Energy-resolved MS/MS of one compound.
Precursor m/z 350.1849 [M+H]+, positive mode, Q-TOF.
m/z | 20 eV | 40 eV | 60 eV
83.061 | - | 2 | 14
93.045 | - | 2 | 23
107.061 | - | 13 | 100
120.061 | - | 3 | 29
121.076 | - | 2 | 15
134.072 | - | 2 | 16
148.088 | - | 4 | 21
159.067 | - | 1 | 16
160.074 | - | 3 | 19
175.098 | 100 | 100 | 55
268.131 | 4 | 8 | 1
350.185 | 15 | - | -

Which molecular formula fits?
C17H19N9
Structure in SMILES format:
Cn1ccnc1C(Nc1ncnc2c1ncn2C1CC1)c1nccn1C
